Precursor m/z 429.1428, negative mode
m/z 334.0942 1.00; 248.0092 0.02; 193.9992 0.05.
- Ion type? [M-H]-
- Determine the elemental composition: C18H22ClF3N6O
- Which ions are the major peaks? 334.0942 C14H16ClF3N3O-; 193.9992 C7H4ClF3N-
- Predicted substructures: amide; tertiary amine; benzene ring; piperazine; trifluoromethyl; aryl chloride
- Elucidated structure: O=C(Nc1ccc(Cl)c(C(F)(F)F)c1)C(C)N1CCN(Cc2n[nH]c(C)n2)CC1
- Instrument: Bruker timsTOF Pro 2
- Which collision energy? 40 eV
- CCS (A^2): 196.4
